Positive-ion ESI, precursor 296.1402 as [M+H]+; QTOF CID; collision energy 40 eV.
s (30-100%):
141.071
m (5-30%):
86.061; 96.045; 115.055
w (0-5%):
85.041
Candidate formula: C17H17N3O2
Major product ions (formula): 141.071 C11H9+, 96.045 C5H6NO+
Compound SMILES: Cc1noc(C)c1NC(=O)NCc1ccc2ccccc2c1
Identity: 3-(3,5-dimethyl-1,2-oxazol-4-yl)-1-[(naphthalen-2-yl)methyl]urea
